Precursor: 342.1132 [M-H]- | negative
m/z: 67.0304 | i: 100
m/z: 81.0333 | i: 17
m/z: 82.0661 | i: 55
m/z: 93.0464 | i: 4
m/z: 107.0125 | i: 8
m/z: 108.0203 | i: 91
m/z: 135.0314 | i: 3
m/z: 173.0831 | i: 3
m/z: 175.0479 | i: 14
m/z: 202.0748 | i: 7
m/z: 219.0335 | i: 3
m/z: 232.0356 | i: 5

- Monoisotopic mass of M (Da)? 343.1200
- Candidate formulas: C14H27ClFNOS2 (-0.5 ppm), C17H18ClN5O (+1.4 ppm), C12H23FNO7P (+2.5 ppm), C17H20F3NOS (-3.8 ppm); 69 CHNOPSFCl formulas within 10 ppm
- Best-fit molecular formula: C17H18ClN5O
- Fragment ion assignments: 219.0335 C11H8ClN2O-, 108.0203 C4H2N3O-, 93.0464 C5H5N2-, 67.0304 C3H3N2-
- Identity: N-{1-[(3-chlorophenyl)methyl]-1H-pyrazol-5-yl}-1-(propan-2-yl)-1H-pyrazole-3-carboxamide
- Predicted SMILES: CC(C)n1ccc(C(=O)Nc2ccnn2Cc2cccc(Cl)c2)n1
- Instrument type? Bruker timsTOF Pro 2
- Collision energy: 60 eV
- CCS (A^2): 182.5
